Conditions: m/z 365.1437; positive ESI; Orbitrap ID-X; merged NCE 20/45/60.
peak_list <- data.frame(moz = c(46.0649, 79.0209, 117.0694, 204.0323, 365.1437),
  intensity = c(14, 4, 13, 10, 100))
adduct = [M+Na]+
formula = C17H21F3N2O2
precursor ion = C17H21F3N2NaO2+
rdbe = 7
smiles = C1CN(C2CCN(c3ccccc3C(F)(F)F)C2=O)CC(C)(O)C1
